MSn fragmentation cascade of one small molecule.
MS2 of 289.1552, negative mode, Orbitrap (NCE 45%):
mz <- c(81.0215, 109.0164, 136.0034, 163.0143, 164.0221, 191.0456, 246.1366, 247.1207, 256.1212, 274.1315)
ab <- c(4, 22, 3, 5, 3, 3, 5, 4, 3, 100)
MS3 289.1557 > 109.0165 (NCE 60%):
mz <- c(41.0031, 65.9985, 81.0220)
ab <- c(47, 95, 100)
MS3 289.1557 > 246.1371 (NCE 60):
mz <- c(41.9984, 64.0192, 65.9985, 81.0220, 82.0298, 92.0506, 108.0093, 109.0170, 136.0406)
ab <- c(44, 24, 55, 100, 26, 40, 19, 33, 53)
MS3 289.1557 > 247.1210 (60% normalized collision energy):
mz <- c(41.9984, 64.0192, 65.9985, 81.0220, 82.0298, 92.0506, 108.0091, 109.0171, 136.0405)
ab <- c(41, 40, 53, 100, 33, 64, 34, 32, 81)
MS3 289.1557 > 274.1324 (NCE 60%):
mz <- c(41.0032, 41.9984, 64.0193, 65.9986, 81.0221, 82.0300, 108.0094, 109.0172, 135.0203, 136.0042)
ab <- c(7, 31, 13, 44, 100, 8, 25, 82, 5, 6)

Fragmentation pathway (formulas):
C16H21N2O3- -(C11H18NO)-> C5H3NO2-
C16H21N2O3- -(C2H3O)-> C14H18N2O2-
C16H21N2O3- -(C2H4N)-> C14H17NO3-
C16H21N2O3- -(CH3)-> C15H18N2O3-
1. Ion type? [M-H]-
2. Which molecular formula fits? C16H22N2O3
3. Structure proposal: COc1c[nH]c(C(=O)NC2CC2C2CCCCC2)cc1=O
